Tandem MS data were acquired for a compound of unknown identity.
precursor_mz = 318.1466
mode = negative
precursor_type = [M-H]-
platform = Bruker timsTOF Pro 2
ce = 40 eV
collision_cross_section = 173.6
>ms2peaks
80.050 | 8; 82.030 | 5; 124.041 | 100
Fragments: 124.041 C6H6NO2-; 82.030 C4H4NO-; 80.050 C5H6N-
Formula: C16H21N3O4
Rdbe: 8
Groups: amide; lactam; pyridine; piperidine
Smiles: Cc1cc(O)cc(=O)n1CCC(=O)N1CCCC2C(=O)NCC21
